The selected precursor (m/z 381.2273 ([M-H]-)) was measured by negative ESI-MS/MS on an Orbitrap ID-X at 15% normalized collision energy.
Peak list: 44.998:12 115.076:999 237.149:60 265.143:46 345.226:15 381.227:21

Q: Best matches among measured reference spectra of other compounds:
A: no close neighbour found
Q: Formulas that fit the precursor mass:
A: C16H35ClN4O4 (-0.3 ppm), C22H35FO2S (+1.0 ppm), C21H34O6 (-2.5 ppm); 21 CHNOPSFCl formulas within 5 ppm
Q: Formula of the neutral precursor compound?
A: C21H34O6
Q: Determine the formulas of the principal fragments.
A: 265.143 C15H21O4-; 237.149 C14H21O3-; 115.076 C6H11O2-
Q: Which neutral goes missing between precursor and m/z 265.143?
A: C6H12O2
Q: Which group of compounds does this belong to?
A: Naphthofurans
Q: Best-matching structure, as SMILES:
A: CCCCCC(=O)OC1C=C2COC(O)C2(O)C2(C)C(O)CCC(C)(C)C12
